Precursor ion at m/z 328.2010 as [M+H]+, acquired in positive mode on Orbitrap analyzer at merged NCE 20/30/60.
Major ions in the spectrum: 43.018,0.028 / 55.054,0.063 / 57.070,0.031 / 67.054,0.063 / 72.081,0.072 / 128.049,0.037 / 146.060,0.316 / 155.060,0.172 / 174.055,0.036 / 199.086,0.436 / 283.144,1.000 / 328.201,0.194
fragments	283.144 C17H19N2O2+, 199.086 C12H11N2O+, 155.060 C10H7N2+, 128.049 C9H6N+, 72.081 C4H10N+, 67.054 C5H7+, 57.070 C4H9+, 55.054 C4H7+
formula	C19H25N3O2
groups	amide; tertiary amine; benzene ring; pyridine
smiles	CN(C)CCN(C(=O)c1ccc2ccccc2n1)C1CCOCC1
